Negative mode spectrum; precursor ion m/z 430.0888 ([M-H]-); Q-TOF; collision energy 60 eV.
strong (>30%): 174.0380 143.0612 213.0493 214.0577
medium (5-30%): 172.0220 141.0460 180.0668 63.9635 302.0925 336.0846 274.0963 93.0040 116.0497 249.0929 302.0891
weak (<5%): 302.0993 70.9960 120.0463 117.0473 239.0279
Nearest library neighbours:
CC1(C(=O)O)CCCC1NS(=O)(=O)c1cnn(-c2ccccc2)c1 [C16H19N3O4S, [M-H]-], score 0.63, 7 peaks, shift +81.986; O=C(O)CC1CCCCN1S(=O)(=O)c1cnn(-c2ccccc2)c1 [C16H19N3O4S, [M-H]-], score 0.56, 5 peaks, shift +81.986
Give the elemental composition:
C20H21N3O4S2
Enter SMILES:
CCS(=O)(=O)N1CCc2cc(-c3csc(CC(=O)NCc4ccco4)n3)ccc21
Title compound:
2-{4-[1-(ethanesulfonyl)-2,3-dihydro-1H-indol-5-yl]-1,3-thiazol-2-yl}-N-[(furan-2-yl)methyl]acetamide
